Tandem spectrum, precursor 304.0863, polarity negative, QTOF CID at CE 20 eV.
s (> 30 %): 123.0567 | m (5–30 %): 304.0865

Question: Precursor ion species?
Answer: [M-H]-
Question: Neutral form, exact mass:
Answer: 305.0931
Question: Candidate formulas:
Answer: C10H13F2N5O4 (+0.1 ppm), C15H16ClN3O2 (+1.5 ppm), C13H12FN5O3 (+3.8 ppm), C12H16FNO7 (+8.2 ppm); 50 CHNOPSFCl formulas within 10 ppm
Question: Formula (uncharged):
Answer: C15H16ClN3O2
Question: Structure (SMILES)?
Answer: Cc1ncn(CCC(=O)Nc2cccc(Cl)c2)c(=O)c1C
